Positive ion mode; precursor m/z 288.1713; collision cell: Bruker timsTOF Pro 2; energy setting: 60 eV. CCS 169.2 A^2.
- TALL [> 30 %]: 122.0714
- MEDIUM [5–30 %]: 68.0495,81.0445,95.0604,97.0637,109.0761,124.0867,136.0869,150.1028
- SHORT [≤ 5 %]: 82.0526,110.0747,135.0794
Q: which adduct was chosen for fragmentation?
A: [M+H]+
Q: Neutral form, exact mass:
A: 287.1634
Q: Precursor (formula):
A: C16H22N3O2+
Q: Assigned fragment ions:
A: 150.1028 C8H12N3+; 136.0869 C7H10N3+; 124.0867 C6H10N3+; 122.0714 C6H8N3+; 97.0637 C6H9O+
Q: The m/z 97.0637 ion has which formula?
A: C6H9O+
Q: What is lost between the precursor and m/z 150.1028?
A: C8H10O2
Q: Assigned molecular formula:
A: C16H21N3O2
Q: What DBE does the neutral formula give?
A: 8
Q: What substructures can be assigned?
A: benzene ring
Q: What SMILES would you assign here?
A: CCOc1ccccc1OCc1nnc(C2CCC2)n1C
